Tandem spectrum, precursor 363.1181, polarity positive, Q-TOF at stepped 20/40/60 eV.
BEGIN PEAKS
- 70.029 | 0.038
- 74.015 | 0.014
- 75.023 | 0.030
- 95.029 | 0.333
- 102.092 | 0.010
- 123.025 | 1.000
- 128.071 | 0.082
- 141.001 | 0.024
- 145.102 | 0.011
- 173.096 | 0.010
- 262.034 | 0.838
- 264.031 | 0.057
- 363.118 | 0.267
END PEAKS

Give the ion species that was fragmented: [M+H]+. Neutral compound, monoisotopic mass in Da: 362.1100. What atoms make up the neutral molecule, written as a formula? C18H19FN2O3S. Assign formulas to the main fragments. 262.034 C13H9FNO2S+, 128.071 C6H10NO2+, 123.025 C7H4FO+, 95.029 C6H4F+, 70.029 C3H4NO+. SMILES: Cc1cc(NC(=O)c2cccc(F)c2)sc1C(=O)N1CCOC(C)C1.
